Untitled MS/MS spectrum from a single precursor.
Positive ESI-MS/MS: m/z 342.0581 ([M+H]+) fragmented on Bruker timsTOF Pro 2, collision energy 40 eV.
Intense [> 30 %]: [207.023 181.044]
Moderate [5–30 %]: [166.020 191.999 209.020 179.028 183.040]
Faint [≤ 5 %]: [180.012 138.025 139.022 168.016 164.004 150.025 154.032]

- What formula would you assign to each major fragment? 207.023 C9H7N2O2S+; 191.999 C8H4N2O2S+; 181.044 C8H9N2OS+; 179.028 C8H7N2OS+; 166.020 C7H6N2OS+
- Anyone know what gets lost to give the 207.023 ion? C4H9NO2S
- Deduce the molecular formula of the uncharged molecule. C13H15N3O4S2
- Inferred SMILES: c1(OC)ccc2nc(NC(=O)NC3CCS(=O)(=O)C3)sc2c1
